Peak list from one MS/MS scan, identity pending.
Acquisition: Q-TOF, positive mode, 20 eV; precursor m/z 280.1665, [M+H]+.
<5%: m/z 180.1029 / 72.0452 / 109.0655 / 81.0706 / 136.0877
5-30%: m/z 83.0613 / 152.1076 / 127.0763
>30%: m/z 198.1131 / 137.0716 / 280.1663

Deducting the [M+H]+ adduct from the precursor gives 280.1665 - 1.0073 = 279.1592 Da.
Accurate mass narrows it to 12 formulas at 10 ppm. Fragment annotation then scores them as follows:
C14H21N3O3 +3.3 ppm, 92%
C12H23F2N3S +4.1 ppm, 47%
C9H22ClN7O +6.4 ppm, 50%
C8H22N7O2P +7.0 ppm, 58%
In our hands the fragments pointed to C14H21N3O3: +3.3 ppm, RDBE 6.
Reading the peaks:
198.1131 C10H16NO3+, loss of C4H6N2
180.1029 C10H14NO2+, loss of C4H8N2O
152.1076 C9H14NO+, loss of C5H8N2O2
137.0716 C7H9N2O+, loss of C7H13NO2
127.0763 C7H11O2+, loss of C7H11N3O
83.0613 C4H7N2+, loss of C10H15NO3
Proposed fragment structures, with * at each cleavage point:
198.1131 *CCC(=O)NC1CCC(C(=O)O)CC1
180.1029 *CCC(=O)NC1CCC(C(*)=O)CC1
152.1076 *CCC(=O)NC1CCC(*)CC1
137.0716 *C(=O)CCn1cc(C)cn1
The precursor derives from 4-[3-(4-methyl-1H-pyrazol-1-yl)propanamido]cyclohexane-1-carboxylic acid (C14H21N3O3), SMILES C1CC(C(=O)O)CCC1NC(=O)CCn1cc(C)cn1.
